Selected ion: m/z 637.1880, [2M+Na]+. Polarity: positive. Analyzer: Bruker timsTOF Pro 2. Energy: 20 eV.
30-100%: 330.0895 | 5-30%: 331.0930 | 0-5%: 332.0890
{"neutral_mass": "307.0991", "formula": "C14H17N3O3S"}
